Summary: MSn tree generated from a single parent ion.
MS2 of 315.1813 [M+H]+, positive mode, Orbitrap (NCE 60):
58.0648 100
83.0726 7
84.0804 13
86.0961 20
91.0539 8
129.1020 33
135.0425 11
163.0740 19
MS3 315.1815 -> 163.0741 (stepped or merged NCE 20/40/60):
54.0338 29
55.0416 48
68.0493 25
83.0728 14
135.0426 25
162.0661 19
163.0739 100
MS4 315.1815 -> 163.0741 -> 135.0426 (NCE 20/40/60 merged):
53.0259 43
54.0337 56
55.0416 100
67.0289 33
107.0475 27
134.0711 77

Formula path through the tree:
C17H23N4O2+ -(C9H14NO)-> C8H9N3O+ -(C2H4)-> C6H5N3O+
Formula: C17H22N4O2
Smiles: Cc1ccc(OCc2nc(C#N)c(NCCCN(C)C)o2)cc1
